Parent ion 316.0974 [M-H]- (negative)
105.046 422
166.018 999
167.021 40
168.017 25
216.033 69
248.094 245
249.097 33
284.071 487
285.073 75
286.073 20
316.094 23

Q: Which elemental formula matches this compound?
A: C15H16ClN5O
Q: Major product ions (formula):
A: 284.071 C14H11ClN5-; 248.094 C14H10N5-; 216.033 C11H7ClN3-; 166.018 C7H5ClN3-; 105.046 C6H5N2-
Q: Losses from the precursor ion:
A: CH4O (methanol) to 284.071
Q: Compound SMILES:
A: COC1CC(c2ncc[nH]2)N(c2ncc(Cl)c(C)c2C#N)C1
Q: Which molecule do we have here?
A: 5-chloro-2-[(4R)-2-(1H-imidazol-2-yl)-4-methoxypyrrolidin-1-yl]-4-methylpyridine-3-carbonitrile
Q: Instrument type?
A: Bruker timsTOF Pro 2
Q: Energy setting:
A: stepped 20/40/60 eV
Q: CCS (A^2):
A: 172.9
